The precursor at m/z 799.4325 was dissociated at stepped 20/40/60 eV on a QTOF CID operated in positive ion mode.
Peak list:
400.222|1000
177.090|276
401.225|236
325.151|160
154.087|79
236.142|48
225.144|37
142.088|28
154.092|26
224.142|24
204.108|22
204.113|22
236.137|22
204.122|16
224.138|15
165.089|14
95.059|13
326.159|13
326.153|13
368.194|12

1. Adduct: [2M+H]+
2. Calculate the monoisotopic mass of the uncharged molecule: 399.2131
3. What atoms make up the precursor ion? C36H51N18O4+
4. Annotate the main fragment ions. 325.151 C15H17N8O+, 154.087 C8H12NO2+
5. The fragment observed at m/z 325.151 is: C15H17N8O+
6. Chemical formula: C18H25N9O2
7. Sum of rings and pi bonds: 11
8. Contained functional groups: lactam; methoxy; pyrazole; pyrimidine
9. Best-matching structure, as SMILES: c1(NCC2CC(=O)N(CCOC)C2c2cnn(C)c2)nc(N)nc2c1cnn2C
